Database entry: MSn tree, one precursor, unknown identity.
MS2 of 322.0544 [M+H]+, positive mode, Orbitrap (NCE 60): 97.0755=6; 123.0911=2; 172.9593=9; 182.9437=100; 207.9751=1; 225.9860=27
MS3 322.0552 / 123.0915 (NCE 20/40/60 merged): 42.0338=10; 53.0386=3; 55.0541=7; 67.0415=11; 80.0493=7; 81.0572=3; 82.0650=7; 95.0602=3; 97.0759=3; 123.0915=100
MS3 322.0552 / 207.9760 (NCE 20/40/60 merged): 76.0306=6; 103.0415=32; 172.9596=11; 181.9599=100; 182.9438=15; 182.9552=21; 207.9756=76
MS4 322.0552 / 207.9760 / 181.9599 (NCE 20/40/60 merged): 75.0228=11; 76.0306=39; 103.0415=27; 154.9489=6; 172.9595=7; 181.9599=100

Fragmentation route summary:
C14H17BrN3O+, minus C7H6BrNO gives C7H11N2+
C14H17BrN3O+, minus C5H10N2O gives C9H7BrN+, minus C2H2 gives C7H5BrN+
1. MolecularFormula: C14H16BrN3O
2. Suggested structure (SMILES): Cc1cc(C)n(CCNC(=O)c2cccc(Br)c2)n1
